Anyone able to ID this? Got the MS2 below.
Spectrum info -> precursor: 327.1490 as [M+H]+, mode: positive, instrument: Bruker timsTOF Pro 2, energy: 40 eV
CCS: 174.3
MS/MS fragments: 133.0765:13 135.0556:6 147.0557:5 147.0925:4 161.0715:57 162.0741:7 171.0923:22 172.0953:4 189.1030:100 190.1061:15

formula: C14H22N4O3S
smiles: CC(CNC(=O)c1cccnc1N1CCCCC1)S(N)(=O)=O
name: 2-(piperidin-1-yl)-N-(2-sulfamoylpropyl)pyridine-3-carboxamide
